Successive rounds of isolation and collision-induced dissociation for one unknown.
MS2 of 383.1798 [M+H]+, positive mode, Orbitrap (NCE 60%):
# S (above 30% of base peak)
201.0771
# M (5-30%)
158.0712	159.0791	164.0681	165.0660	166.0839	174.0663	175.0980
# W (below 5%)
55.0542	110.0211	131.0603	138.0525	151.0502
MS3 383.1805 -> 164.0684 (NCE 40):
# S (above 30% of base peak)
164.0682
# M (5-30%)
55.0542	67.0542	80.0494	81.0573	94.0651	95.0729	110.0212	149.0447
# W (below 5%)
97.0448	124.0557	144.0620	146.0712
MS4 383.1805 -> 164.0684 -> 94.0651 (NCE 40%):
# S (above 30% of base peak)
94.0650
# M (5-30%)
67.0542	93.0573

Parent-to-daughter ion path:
C17H22F3N6O+ -(C10H13N5O)-> C7H9F3N+ -(CHF3)-> C6H8N+
{"formula": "C17H21F3N6O", "smiles": "O=C(NCc1ccnc(-n2ccnc2)c1)NCC1CCN(CC(F)(F)F)C1"}
